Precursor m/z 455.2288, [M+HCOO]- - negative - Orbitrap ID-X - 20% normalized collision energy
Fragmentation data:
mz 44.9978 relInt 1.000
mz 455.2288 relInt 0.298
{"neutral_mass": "410.2305", "formula": "C22H34O7", "fragments": "44.9978 CHO2-", "class": "Lipids and lipid-like molecules > Prenol lipids", "np_class": "Terpenoids > Diterpenoids", "smiles": "CC(=O)OC1CC23CC(C)(O)C(CCC2C(C)(O)C2C4OC4C(C)(C)C12O)C3O", "name": "Rhodojaponin II"}
